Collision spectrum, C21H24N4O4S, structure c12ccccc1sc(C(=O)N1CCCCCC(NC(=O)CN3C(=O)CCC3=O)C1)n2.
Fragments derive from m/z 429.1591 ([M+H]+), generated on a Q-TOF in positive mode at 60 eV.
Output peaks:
- (84.0451 0.043) C4H6NO+
- (95.0864 0.057) C7H11+
- (110.0970 0.034) C7H12N+
- (112.0401 0.055) C5H6NO2+
- (134.0068 0.427) C7H4NS+
- (136.0226 0.166) C7H6NS+
- (162.0017 1.000) C8H4NOS+
- (180.0124 0.040)
CCS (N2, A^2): 198.3
